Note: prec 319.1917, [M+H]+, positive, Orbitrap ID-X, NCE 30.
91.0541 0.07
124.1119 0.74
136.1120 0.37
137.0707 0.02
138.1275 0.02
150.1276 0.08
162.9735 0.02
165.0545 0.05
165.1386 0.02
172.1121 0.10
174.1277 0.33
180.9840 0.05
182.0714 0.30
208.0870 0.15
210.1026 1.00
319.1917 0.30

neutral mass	318.1844
candidate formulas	C20H22N4 (-0.1 ppm), C10H20F2N10 (+1.2 ppm), C17H23FN4O (-3.7 ppm); 10 CHNOPSFCl formulas within 5 ppm
formula	C20H22N4
fragments	210.1026 C13H12N3+; 208.0870 C13H10N3+; 182.0714 C11H8N3+; 150.1276 C10H16N+; 136.1120 C9H14N+; 124.1119 C8H14N+; 91.0541 C7H7+
smiles	c1(C#N)cc(N2CC(N3CC4CCCC4C3)C2)nc2ccccc12
